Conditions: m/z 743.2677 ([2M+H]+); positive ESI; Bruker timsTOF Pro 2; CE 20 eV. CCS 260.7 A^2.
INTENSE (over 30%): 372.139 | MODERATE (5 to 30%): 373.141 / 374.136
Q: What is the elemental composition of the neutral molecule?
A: C19H21N3O3S
